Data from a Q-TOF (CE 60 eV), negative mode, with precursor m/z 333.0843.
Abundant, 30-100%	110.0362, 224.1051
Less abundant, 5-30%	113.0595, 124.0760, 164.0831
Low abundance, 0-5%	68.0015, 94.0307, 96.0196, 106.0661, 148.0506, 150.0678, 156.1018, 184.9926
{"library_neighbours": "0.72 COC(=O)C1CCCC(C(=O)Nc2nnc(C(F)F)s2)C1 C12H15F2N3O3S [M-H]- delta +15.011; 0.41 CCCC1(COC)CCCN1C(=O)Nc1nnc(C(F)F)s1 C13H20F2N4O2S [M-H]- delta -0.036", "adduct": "[M-H]-", "formula": "C12H16F2N4O3S", "precursor_ion": "C12H15F2N4O3S-", "fragments": "156.1018 C8H14NO2-; 124.0760 C7H10NO-; 113.0595 C6H9O2-", "groups": "ester; methoxy; urea; pyrrolidine", "smiles": "COC(=O)C1(C)CN(C(=O)Nc2nnc(C(F)F)s2)CC1C"}
